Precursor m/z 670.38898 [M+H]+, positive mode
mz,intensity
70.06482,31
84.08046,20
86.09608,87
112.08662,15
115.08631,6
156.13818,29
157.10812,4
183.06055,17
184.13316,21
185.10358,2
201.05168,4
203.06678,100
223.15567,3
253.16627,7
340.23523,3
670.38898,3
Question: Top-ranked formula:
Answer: C35H49F2N7O4
Question: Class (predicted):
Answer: Amino acids, peptides, and analogues
Question: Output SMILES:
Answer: c1cc(F)ccc1C(NC(=O)C1(NC(=O)C(CCCN=C(N)N)NC(=O)C(CC)(CC)NC(=O)C(C)C)CCCC1)c1ccc(F)cc1
Question: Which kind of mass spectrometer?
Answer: Orbitrap ID-X
Question: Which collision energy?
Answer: merged NCE 20/45/60
